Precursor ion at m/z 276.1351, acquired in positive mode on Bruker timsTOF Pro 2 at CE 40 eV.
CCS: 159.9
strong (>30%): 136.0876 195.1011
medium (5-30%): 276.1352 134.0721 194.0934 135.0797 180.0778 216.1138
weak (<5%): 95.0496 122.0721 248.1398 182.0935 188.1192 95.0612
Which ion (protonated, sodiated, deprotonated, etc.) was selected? [M+H]+. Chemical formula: C14H17N3O3. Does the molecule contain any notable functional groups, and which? ester; methoxy; furan. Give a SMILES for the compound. C(Cc1ccco1)c1nnc2n1CCC(C(=O)OC)C2.
